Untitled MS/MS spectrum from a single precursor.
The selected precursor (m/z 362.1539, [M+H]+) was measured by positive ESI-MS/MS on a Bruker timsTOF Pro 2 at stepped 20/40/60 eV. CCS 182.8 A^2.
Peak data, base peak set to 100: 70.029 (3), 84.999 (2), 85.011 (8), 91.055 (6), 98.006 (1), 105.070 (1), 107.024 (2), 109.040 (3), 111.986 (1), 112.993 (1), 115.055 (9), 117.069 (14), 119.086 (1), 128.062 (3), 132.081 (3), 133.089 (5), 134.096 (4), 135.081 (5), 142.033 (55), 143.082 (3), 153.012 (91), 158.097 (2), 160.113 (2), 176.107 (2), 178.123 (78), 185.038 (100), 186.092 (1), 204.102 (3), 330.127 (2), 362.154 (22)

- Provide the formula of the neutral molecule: C18H23N3O3S
- Which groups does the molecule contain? methoxy; urea; benzene ring; morpholine; thiazole
- Name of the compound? N-{[2-(methoxymethyl)-1,3-thiazol-4-yl]methyl}-2-methyl-2-phenylmorpholine-4-carboxamide
- Which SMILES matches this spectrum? COCc1nc(CNC(=O)N2CCOC(C)(c3ccccc3)C2)cs1
